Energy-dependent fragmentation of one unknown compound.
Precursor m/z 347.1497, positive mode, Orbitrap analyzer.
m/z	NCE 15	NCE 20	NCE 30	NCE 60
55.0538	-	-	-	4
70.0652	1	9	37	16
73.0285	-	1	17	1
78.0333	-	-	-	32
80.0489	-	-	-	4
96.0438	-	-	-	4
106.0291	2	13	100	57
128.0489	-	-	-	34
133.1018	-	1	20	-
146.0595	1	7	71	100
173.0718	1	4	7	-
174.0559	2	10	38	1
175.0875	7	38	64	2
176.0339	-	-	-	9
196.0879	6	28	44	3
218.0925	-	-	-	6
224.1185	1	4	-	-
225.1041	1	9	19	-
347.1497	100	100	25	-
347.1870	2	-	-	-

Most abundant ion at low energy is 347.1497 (C20H19N4O2+); at high energy it is 146.0595 (C9H8NO+).
1. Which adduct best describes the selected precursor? [M+H]+
2. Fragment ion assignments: 225.1041 C14H13N2O+, 196.0879 C12H10N3+, 175.0875 C10H11N2O+, 146.0595 C9H8NO+, 128.0489 C9H6N+, 106.0291 C6H4NO+, 78.0333 C5H4N+, 70.0652 C4H8N+
3. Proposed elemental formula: C20H18N4O2
4. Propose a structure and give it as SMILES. O=C(NC1CCN(C(=O)c2ccncc2)C1)c1ccc2ccccc2n1
